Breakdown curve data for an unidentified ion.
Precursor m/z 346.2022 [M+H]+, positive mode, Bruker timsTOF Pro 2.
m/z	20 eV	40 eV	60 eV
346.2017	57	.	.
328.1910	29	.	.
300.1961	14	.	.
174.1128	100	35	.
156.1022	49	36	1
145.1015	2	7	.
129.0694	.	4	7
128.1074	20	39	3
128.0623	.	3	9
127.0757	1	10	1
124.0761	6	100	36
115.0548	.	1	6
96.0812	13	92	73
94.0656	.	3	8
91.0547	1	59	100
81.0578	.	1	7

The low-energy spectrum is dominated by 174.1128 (C8H16NO3+), the high-energy spectrum by 91.0547 (C7H7+).
Formula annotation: C20H27NO4
SMILES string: COCC1(C(=O)O)CCCN(C(=O)CC2CC(c3ccccc3)C2)C1
Identify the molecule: 3-(methoxymethyl)-1-[2-(3-phenylcyclobutyl)acetyl]piperidine-3-carboxylic acid
